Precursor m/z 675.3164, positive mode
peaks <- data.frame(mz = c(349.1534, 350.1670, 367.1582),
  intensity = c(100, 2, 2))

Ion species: [2M+Na]+. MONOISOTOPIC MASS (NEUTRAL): 326.1630. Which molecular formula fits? C19H22N2O3. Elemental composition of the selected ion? C38H44N4NaO6+. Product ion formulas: 349.1534 C19H22N2NaO3+. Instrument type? Bruker timsTOF Pro 2. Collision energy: 20 eV. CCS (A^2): 245.2.
